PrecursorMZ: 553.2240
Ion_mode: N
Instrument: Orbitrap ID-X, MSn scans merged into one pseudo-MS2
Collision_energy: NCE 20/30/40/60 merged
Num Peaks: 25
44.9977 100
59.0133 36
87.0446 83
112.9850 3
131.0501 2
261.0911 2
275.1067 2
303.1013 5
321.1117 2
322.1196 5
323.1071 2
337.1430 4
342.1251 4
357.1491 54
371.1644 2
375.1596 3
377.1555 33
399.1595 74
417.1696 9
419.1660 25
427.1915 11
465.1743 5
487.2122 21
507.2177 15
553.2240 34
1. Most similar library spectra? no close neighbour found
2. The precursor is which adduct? [M+HCOO]-
3. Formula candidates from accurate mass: C21H39Cl2N6O2P (+1.7 ppm), C23H38F6OS2 (-2.0 ppm), C27H34F2O7 (-2.9 ppm); 156 CHNOPSFCl formulas within 5 ppm
4. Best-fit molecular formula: C27H34F2O7
5. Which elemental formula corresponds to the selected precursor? C28H35F2O9-
6. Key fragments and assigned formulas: 507.2177 C27H33F2O7-, 487.2122 C27H32FO7-, 87.0446 C4H7O2-, 59.0133 C2H3O2-, 44.9977 CHO2-
7. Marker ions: 59.0133 = acetate or sugar cross-ring ion
8. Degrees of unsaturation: 10
9. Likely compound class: Steroids and steroid derivatives / Pregnane steroids
10. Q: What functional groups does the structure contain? ester; ketone; alcohol; steroid-type tetracycle
11. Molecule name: difluprednate
12. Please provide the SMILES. CCCC(=O)OC1(C(=O)COC(C)=O)CCC2C3CC(F)C4=CC(=O)C=CC4(C)C3(F)C(O)CC21C
